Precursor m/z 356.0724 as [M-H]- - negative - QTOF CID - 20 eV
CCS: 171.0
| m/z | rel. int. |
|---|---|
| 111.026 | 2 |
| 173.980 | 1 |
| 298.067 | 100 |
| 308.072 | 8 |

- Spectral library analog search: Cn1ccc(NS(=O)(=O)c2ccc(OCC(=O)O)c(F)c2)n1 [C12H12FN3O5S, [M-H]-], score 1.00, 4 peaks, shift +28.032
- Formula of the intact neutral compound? C14H16FN3O5S
- What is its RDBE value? 8
- Assigned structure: CC(C)n1ccc(NS(=O)(=O)c2ccc(OCC(=O)O)c(F)c2)n1
